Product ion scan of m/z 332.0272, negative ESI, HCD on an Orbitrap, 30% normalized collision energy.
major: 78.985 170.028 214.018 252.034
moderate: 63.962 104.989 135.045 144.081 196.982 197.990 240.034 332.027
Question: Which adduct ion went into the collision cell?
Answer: [M-H]-
Question: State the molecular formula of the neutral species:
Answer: C12H15NO6S2
Question: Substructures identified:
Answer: carboxylic acid, sulfone, sulfonamide, benzene ring
Question: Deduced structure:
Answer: S(=O)(=O)(Cc1ccc(C(=O)O)cc1)NC1CCS(=O)(=O)C1
